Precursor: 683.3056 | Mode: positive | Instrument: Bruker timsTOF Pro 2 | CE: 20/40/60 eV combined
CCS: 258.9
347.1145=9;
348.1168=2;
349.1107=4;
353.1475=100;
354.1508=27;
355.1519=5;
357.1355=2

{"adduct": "[2M+Na]+", "neutral_mass": "330.1580", "formula": "C18H22N2O4", "fragments": "353.1475 C18H22N2NaO4+", "rdbe": "9"}
